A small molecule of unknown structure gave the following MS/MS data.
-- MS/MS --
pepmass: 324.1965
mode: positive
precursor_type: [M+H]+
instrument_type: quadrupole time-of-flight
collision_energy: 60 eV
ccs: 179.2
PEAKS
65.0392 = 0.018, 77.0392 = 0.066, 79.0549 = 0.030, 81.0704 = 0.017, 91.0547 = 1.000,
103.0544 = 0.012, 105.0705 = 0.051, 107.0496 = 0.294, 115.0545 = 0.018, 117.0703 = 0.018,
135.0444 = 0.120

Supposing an [M+H]+ ion, M works out to 324.1965 - 1.0073 = 323.1892 Da.
10 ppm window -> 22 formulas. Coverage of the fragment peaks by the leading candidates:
C14H25N7S 0.0 ppm, 100%
C21H25NO2 +2.1 ppm, 100%
C16H26ClN5 +4.8 ppm, 100%
Fragment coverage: C21H25NO2 equals C14H25N7S. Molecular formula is C21H25NO2 (+2.1 ppm, RDBE 10).
Fragment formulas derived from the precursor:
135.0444 C8H7O2+, loss of C13H19N
107.0496 C7H7O+, loss of C14H19NO
105.0705 C8H9+, loss of C13H17NO2
91.0547 C7H7+, loss of C14H19NO2; benzyl/tropylium
79.0549 C6H7+, loss of C15H19NO2
77.0392 C6H5+, loss of C15H21NO2; phenyl
Everything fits 4-{[(2-benzylcyclohexyl)amino]methyl}benzoic acid, C21H25NO2, SMILES O=C(O)c1ccc(CNC2CCCCC2Cc2ccccc2)cc1.
